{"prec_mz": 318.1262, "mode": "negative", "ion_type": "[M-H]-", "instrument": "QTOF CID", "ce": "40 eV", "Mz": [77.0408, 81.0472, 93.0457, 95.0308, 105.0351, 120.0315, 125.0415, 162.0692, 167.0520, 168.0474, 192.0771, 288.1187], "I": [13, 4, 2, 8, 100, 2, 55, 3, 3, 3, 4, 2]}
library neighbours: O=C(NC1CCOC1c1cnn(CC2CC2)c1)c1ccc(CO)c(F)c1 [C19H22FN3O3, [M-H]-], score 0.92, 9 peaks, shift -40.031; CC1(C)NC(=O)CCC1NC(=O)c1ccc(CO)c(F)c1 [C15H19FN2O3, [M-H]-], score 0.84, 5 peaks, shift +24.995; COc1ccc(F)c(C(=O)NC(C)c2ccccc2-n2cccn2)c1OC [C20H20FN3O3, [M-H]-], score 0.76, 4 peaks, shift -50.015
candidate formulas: C16H18FN3O3 (+0.8 ppm), C16H21N3O2S (-6.2 ppm), C11H24F3N3S2 (-9.1 ppm); 44 CHNOPSFCl formulas within 10 ppm
formula: C16H18FN3O3
precursor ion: C16H17FN3O3-
rdbe: 9
name: 3-fluoro-4-(hydroxymethyl)-N-[(2R,3S)-2-(1-methyl-1H-pyrazol-4-yl)oxolan-3-yl]benzamide
smiles: Cn1cc(C2OCCC2NC(=O)c2ccc(CO)c(F)c2)cn1
